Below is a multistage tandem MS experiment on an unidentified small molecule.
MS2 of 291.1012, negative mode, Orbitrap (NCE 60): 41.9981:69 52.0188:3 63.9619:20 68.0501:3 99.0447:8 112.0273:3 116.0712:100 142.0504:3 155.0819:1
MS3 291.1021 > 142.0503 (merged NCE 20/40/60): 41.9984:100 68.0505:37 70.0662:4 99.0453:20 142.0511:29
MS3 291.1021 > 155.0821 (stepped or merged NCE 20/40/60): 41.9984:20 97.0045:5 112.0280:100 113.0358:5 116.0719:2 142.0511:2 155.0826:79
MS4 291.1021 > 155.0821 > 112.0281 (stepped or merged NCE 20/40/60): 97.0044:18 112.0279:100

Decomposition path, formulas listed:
C11H19N2O5S- -(C5H11NO2S)-> C6H8NO3-
C11H19N2O5S- -(C4H8O3S)-> C7H11N2O2- -(C3H7)-> C4H4N2O2-
Question: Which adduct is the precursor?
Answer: [M-H]-
Question: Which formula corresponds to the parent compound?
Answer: C11H20N2O5S
Question: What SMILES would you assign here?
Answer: CC(C)C(NC(=O)N(C)C1CCS(=O)(=O)C1)C(=O)O
